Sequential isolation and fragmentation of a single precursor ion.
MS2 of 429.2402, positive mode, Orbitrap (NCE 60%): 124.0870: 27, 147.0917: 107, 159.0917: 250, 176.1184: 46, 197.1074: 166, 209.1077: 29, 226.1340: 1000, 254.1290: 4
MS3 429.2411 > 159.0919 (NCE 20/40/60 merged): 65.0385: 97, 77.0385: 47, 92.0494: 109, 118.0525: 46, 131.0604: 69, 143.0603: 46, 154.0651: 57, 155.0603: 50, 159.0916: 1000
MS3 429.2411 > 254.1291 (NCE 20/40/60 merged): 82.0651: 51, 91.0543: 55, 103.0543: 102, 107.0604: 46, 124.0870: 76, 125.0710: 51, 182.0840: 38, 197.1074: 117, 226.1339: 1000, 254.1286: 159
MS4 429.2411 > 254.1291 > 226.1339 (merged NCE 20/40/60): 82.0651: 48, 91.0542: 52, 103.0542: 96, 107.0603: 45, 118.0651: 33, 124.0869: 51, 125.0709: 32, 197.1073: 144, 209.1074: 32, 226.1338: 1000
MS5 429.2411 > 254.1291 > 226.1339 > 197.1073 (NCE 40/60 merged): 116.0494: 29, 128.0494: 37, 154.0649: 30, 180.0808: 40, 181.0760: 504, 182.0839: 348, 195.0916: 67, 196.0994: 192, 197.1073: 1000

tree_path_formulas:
C25H29N6O+ -(C15H18N4O)-> C10H11N2+
C25H29N6O+ -(C10H13N3)-> C15H16N3O+ -(CO)-> C14H16N3+ -(CH3N)-> C13H13N2+
ADDUCT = [M+H]+
FORMULA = C25H28N6O
SMILES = c1(CCNC(=O)C(Cc2ccccc2)Nc2nc(C)cc(C)n2)nc2ccccc2n1C
